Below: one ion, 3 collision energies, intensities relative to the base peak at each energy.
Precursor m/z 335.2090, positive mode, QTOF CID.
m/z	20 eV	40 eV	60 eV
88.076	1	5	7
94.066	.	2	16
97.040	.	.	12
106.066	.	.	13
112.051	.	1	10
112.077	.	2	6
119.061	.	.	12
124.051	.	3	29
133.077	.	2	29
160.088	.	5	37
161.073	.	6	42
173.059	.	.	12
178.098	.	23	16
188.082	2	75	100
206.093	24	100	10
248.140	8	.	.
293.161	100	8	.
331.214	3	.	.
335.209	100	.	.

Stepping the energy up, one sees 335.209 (C17H27N4O3+) lose its lead to 188.082 (C10H10N3O+).
Adduct	[M+H]+
Fragments	293.161 C14H21N4O3+; 206.093 C10H12N3O2+; 188.082 C10H10N3O+; 178.098 C9H12N3O+; 161.073 C9H9N2O+; 160.088 C9H10N3+; 133.077 C8H9N2+; 124.051 C5H6N3O+
Formula	C17H26N4O3
Smiles	CC(C)Oc1nccnc1N1CC(C)C(C(=O)N2CCOCC2)C1
Name	4-[(3S,4S)-4-methyl-1-[3-(propan-2-yloxy)pyrazin-2-yl]pyrrolidine-3-carbonyl]morpholine
